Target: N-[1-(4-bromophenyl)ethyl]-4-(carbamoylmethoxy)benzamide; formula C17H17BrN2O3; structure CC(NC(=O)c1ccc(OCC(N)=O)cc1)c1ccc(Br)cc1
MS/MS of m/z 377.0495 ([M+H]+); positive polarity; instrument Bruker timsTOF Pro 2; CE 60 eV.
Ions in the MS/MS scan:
77.039 / 9
78.046 / 17
103.018 / 6
103.055 / 16
104.062 / 100
121.029 / 22
182.981 / 6
Collision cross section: 188.6
